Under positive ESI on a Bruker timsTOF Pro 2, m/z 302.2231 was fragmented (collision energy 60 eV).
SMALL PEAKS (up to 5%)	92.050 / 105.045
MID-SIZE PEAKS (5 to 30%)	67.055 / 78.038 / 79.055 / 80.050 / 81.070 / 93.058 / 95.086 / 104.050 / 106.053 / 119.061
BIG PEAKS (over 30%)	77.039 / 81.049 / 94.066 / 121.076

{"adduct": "[M+H]+", "precursor_ion": "C18H28N3O+", "formula": "C18H27N3O", "smiles": "O=C(NC1CCc2[nH]ncc2C1)C1CCCC2CCCCC21", "name": "N-(4,5,6,7-tetrahydro-1H-indazol-5-yl)-decahydronaphthalene-1-carboxamide"}
